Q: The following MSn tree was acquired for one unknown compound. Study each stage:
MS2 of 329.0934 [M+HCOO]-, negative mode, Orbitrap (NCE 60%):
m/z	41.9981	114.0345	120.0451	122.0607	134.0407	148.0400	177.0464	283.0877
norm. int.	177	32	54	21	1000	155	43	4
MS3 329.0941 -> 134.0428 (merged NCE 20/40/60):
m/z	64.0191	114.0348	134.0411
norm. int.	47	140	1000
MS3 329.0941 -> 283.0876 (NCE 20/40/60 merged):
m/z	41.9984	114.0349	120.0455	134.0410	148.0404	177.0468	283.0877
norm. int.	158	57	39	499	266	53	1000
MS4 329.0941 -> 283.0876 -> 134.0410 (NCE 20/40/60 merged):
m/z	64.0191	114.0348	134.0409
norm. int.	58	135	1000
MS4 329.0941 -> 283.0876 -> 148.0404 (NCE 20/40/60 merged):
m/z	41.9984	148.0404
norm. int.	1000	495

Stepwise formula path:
C17H14FN2O4- -(CH2O2)-> C16H12FN2O2- -(C8H7NO2)-> C8H5FN-
C17H14FN2O4- -(CH2O2)-> C16H12FN2O2- -(C8H6FN)-> C8H6NO2-
Question: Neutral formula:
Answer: C16H13FN2O2
Question: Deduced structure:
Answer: c1c(O)cccc1CNC(=O)c1cc2cc(F)ccc2[nH]1
